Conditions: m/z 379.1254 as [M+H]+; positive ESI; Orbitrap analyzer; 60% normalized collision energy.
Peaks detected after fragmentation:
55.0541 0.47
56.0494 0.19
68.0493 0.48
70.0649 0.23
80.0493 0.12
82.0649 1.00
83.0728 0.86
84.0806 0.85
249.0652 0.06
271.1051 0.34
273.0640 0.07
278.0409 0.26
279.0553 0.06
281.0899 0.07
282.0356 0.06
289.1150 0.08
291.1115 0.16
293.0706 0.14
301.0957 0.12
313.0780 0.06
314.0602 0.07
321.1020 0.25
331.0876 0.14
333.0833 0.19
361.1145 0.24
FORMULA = C17H16F6N2O
CLASS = Organoheterocyclic compounds > Quinolines and derivatives > 4-quinolinemethanols
SMILES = OC(c1cc(C(F)(F)F)nc2c(C(F)(F)F)cccc12)C1CCCCN1
NAME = mefloquine
